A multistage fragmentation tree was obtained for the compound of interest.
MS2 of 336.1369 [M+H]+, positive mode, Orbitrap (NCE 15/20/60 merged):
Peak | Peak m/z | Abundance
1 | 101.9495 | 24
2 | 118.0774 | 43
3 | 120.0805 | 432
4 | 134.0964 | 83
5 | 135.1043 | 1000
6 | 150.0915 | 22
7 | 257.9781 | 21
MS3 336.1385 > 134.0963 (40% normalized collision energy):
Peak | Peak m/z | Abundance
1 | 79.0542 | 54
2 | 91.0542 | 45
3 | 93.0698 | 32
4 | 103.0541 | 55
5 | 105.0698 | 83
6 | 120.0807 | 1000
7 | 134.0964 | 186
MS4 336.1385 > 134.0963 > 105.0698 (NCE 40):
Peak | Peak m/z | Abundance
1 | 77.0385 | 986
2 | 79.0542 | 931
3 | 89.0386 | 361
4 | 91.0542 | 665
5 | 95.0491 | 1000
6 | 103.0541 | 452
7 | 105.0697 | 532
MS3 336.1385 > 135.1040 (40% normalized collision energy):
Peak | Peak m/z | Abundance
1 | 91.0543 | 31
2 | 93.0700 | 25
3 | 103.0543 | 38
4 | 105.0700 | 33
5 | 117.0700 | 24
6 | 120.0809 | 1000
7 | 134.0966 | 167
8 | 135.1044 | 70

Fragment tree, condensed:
C16H22N3O3S+ -(C7H10N2O3S)-> C9H12N+ -(CH3N)-> C8H9+
C16H22N3O3S+ -(C7H9N2O3S)-> C9H13N+
formula	C16H21N3O3S
name	4-[(2,3-dimethylphenyl)(methyl)sulfamoyl]-N,1-dimethyl-1H-pyrrole-2-carboxamide
smiles	CNC(=O)c1cc(S(=O)(=O)N(C)c2cccc(C)c2C)cn1C
